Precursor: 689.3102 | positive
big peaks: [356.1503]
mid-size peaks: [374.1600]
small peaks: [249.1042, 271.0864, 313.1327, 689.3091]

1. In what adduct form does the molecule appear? [2M+Na]+
2. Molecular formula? C16H20FN5O2
3. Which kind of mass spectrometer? Bruker timsTOF Pro 2
4. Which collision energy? stepped 20/40/60 eV
5. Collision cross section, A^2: 268.4
